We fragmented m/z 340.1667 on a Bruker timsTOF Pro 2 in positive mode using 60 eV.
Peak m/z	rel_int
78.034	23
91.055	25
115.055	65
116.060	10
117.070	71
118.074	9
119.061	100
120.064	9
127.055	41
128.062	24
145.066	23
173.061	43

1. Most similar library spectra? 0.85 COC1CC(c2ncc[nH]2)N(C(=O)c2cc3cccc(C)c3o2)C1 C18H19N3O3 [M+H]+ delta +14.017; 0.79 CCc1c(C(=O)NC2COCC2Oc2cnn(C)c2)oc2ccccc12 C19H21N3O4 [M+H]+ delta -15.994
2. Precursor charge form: [M+H]+
3. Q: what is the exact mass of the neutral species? 339.1583
4. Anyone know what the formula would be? C19H21N3O3
5. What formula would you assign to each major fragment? 173.061 C11H9O2+; 128.062 C10H8+; 127.055 C10H7+; 119.061 C7H7N2+; 117.070 C9H9+; 115.055 C9H7+; 91.055 C7H7+; 78.034 C5H4N+
6. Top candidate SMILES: CCc1c(C(=O)N2CC(OC)CC2c2ncc[nH]2)oc2ccccc12
